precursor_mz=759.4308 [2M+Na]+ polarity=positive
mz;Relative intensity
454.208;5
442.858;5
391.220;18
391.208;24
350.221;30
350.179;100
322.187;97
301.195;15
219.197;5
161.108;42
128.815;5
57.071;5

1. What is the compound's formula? C21H28N4O2
2. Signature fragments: 57.071 = butyl cation
3. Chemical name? 7-benzyl-N-(3,5-dimethyl-1,2-oxazol-4-yl)-2,7-diazaspiro[4.5]decane-2-carboxamide
4. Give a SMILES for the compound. Cc1noc(C)c1NC(=O)N1CCC2(CCCN(Cc3ccccc3)C2)C1
5. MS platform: Bruker timsTOF Pro 2
6. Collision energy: 60 eV
7. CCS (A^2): 270.4
